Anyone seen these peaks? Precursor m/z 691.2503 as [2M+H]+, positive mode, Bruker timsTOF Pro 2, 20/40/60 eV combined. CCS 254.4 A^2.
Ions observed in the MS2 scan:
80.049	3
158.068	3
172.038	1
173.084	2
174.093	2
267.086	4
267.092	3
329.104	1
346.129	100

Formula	C19H15N5O2
Fragments	346.129 C19H16N5O2+; 267.086 C14H11N4O2+
Smiles	O=C(Nc1cnn(Cc2ccncc2)c1)c1cc(O)nc2ccccc12
Name	2-hydroxy-N-{1-[(pyridin-4-yl)methyl]-1H-pyrazol-4-yl}quinoline-4-carboxamide
